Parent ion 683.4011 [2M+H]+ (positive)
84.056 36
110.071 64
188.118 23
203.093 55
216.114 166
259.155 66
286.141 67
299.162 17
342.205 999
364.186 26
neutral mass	341.1964
formula	C17H23N7O
fragments	342.205 C17H24N7O+, 286.141 C13H16N7O+, 259.155 C14H19N4O+, 216.114 C12H14N3O+, 110.071 C5H8N3+
smiles	c12nc(C)cc(C(=O)NC(C)c3nncn3C)c1cnn2C(C)CC
instrument	Bruker timsTOF Pro 2
collision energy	20/40/60 eV combined
ccs	252.6
